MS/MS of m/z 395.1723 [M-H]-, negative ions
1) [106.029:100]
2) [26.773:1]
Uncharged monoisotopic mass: 396.1798. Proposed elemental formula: C21H24N4O4. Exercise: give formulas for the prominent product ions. 106.029 C6H4NO-. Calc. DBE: 12. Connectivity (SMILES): Cc1ccc(C(=O)N2CCC(C)(CNC(=O)c3cc(-c4ccc(C)o4)n[nH]3)C2)o1. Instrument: Bruker timsTOF Pro 2. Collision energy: 60 eV. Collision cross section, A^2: 215.7.
